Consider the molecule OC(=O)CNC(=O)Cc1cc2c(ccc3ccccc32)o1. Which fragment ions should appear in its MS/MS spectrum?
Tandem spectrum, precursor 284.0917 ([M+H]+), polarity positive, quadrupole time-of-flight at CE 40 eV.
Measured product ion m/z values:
# <5%
151.0549 [C12H7+]
# 5-30%
152.0625 [C12H8+]
# >30%
181.0653 [C13H9O+], 153.0703 [C12H9+]
Collision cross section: 165.8
